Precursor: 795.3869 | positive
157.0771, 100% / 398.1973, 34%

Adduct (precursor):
[2M+H]+
Neutral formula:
C24H23N5O
What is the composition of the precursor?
C48H47N10O2+
Which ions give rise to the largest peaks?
398.1973 C24H24N5O+, 157.0771 C10H9N2+
Annotated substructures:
amide, benzene ring, pyrazole
Q: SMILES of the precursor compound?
C1CC1c1cc(C(=O)N(C)Cc2cnn(-c3ccccc3)c2)n(-c2ccccc2)n1
Instrument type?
Bruker timsTOF Pro 2
Energy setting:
20/40/60 eV combined
CCS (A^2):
276.6
